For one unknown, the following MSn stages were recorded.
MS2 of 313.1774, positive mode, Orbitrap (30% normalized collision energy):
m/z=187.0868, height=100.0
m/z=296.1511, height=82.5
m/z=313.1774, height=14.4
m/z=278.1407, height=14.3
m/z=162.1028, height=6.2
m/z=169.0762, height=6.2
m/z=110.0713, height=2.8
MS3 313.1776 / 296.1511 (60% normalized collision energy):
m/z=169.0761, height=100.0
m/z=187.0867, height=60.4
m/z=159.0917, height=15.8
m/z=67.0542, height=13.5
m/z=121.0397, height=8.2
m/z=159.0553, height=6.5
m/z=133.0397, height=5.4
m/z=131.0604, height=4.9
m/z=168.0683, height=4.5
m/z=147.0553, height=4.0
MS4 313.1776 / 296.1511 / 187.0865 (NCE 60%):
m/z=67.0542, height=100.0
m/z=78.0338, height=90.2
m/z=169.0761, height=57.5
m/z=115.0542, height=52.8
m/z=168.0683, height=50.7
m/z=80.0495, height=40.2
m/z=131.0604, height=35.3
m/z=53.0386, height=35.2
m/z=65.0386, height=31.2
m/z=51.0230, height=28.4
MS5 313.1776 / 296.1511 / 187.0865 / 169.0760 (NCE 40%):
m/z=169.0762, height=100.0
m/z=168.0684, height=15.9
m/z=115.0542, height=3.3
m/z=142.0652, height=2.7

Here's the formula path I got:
C16H21N6O+, minus H3N gives C16H18N5O+, minus C5H7N3 gives C11H11N2O+, minus H2O gives C11H9N2+
Adduct: [M+H]+
Formula: C16H20N6O
Smiles: NC(=O)c1cnccc1N1CCC(c2nnc3n2CCC3)CC1
